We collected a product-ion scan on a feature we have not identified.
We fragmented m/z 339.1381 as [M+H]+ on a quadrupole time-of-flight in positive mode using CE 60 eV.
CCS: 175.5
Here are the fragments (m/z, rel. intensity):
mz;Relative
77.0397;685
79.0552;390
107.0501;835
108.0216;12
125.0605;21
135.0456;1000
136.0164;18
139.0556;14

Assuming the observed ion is [M+H]+, M is 339.1381 - 1.0073 = 338.1308 Da.
Accurate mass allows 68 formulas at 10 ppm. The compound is C16H22N2O4S (+2.4 ppm, 7 rings plus double bonds).
Fragment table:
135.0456 C8H7O2+, loss of C8H16N2O2S
107.0501 C7H7O+, loss of C9H16N2O3S
79.0552 C6H7+, loss of C10H16N2O4S
77.0397 C6H5+, loss of C10H18N2O4S; phenyl
Each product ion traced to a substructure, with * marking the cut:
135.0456 *C(=O)c1ccc(C)c(O)c1
107.0501 *c1ccc(C)c(O)c1
Formula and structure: C16H22N2O4S; Cc1ccc(C(=O)N2CCCC(N3CCCS3(=O)=O)C2)cc1O
